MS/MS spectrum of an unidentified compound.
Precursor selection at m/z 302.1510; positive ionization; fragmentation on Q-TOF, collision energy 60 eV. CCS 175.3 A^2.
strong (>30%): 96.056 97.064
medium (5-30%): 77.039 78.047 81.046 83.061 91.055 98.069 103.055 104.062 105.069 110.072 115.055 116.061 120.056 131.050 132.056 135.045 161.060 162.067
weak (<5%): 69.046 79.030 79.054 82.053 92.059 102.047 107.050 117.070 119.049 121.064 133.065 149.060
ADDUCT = [M+H]+
FORMULA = C16H19N3O3
SMILES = C=CCc1ccc(OCC(=O)Nc2ccn(C)n2)c(OC)c1
NAME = 2-[2-methoxy-4-(prop-2-en-1-yl)phenoxy]-N-(1-methyl-1H-pyrazol-3-yl)acetamide
